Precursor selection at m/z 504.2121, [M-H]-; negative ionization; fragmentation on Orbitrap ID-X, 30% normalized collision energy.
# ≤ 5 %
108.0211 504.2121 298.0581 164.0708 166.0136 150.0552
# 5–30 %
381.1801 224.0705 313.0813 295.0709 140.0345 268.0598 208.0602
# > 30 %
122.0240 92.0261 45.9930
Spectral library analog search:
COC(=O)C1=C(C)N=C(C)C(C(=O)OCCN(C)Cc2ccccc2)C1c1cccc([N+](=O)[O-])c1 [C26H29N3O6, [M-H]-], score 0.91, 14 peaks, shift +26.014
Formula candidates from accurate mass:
C29H32FN3O2S (-1.1 ppm), C28H31N3O6 (-3.8 ppm), C19H27F4N9O3 (+4.1 ppm), C34H29F2NO (-4.6 ppm), C13H32F5N9O4S (-4.8 ppm); 132 CHNOPSFCl formulas within 5 ppm
What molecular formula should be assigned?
C28H31N3O6
How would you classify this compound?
Organoheterocyclic compounds > Piperidines > Benzylpiperidines
Top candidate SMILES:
COC(=O)C1=C(C)NC(C)=C(C(=O)OC2CCCN(Cc3ccccc3)C2)C1c1cccc([N+](=O)[O-])c1
Which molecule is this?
Benidipine
